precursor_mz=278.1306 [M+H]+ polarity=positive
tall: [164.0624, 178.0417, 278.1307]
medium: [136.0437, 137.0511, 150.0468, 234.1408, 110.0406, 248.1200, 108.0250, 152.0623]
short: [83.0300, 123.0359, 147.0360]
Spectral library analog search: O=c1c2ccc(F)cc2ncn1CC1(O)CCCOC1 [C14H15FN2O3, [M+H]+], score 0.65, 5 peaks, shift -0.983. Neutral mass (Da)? 277.1227. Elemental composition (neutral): C14H16FN3O2. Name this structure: N-(6-fluoro-1H-1,3-benzodiazol-2-yl)-3-(propan-2-yl)oxetane-3-carboxamide. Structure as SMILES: CC(C)C1(C(=O)Nc2nc3ccc(F)cc3[nH]2)COC1. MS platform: Bruker timsTOF Pro 2. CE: stepped 20/40/60 eV. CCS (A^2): 168.1.
